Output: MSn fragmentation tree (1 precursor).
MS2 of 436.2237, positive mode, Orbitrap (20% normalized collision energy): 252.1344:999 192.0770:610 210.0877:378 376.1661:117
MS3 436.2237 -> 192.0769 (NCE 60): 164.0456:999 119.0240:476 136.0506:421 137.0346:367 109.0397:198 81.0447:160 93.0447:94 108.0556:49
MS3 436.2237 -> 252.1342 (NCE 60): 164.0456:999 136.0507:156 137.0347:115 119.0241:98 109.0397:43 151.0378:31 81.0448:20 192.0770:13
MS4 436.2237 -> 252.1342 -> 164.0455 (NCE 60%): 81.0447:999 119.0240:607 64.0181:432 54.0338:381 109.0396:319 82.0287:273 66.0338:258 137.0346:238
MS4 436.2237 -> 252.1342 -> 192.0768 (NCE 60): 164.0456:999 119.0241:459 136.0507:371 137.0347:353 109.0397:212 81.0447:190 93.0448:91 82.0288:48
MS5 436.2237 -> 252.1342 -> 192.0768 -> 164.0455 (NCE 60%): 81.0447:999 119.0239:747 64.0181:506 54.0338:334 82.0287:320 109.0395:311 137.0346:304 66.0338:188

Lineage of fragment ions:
C25H30N3O4+ -(C16H20O2)-> C9H10N3O2+
C25H30N3O4+ -(C13H12O)-> C12H18N3O3+ -(C5H12O)-> C7H6N3O2+
C25H30N3O4+ -(C13H12O)-> C12H18N3O3+ -(C3H8O)-> C9H10N3O2+ -(C2H4)-> C7H6N3O2+
Adduct	[M+H]+
Formula	C25H29N3O4
Smiles	CC(C)OCCCN1CC2=C(C1=O)C(c1ccc(OCc3ccccc3)cc1)NC(=O)N2
